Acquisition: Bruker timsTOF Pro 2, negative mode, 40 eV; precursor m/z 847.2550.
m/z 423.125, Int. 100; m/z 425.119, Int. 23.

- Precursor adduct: [2M-H]-
- What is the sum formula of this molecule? C22H21ClN4O3
